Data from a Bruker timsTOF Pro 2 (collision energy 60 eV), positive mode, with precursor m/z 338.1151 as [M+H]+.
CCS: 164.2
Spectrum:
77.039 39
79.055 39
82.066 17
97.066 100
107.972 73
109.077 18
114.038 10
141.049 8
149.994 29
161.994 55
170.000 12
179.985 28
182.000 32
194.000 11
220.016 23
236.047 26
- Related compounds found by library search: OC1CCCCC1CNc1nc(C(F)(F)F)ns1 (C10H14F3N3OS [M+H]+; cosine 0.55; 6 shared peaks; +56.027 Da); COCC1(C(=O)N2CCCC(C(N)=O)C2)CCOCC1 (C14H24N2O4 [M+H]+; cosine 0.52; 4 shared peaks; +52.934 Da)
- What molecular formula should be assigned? C13H18F3N3O2S
- Molecular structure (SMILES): CC1(C)CN(c2nc(C(F)(F)F)ns2)CC2(CCCOC2)O1
